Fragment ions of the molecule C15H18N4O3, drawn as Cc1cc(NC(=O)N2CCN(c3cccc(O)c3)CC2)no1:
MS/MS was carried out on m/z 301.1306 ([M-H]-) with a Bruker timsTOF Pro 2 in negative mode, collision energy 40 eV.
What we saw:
+++ (over 30%): m/z 120.045, 123.020, 177.103
++ (5 to 30%): m/z 108.046, 122.062, 132.044
+ (up to 5%): m/z 96.031, 107.039
